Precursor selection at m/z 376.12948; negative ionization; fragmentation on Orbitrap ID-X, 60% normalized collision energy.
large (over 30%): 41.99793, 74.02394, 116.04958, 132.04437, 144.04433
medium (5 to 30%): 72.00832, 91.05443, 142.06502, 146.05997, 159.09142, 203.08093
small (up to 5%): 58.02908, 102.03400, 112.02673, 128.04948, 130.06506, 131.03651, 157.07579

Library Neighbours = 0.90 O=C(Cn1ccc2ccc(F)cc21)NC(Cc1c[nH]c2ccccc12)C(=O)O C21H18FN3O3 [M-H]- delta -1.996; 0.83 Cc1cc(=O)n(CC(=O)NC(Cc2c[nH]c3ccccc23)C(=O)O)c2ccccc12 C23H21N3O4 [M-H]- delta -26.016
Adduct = [M-H]-
Neutral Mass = 377.1376
Candidate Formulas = C17H23F3NO3P (0.0 ppm), C12H25ClFN3O7 (+0.7 ppm), C21H19N3O4 (-2.1 ppm), C15H24ClN3O6 (+3.7 ppm), C11H28N3O7PS (-4.8 ppm); 51 CHNOPSFCl formulas within 5 ppm
Formula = C21H19N3O4
Class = Carboxylic acids and derivatives / Amino acids, peptides, and analogues
Groups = carboxylic acid, amide, lactam, benzene ring, indole
Smiles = O=C(CN1Cc2ccccc2C1=O)NC(Cc1c[nH]c2ccccc12)C(=O)O
